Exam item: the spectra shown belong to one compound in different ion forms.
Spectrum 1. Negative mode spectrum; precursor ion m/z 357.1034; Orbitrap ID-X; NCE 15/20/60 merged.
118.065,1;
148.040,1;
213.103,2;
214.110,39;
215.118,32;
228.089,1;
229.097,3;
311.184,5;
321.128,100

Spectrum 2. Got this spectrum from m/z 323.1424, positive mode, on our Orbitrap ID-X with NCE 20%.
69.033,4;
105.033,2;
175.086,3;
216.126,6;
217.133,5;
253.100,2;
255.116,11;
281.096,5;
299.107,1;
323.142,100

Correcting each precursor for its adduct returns 322.1340 from 357.1034 as [M+Cl]-, 322.1351 from 323.1424 as [M+H]+.
Which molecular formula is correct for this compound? C16H22N2O3S
Major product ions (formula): from the [M+H]+ precursor, 281.096 C13H17N2O3S+, 255.116 C12H19N2O2S+, 217.133 C13H17N2O+, 216.126 C13H16N2O+, 69.033 C4H5O+
Assigned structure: C1c2cc(NS(=O)(=O)C(C)C)ccc2CCN1C(=O)C1CC1
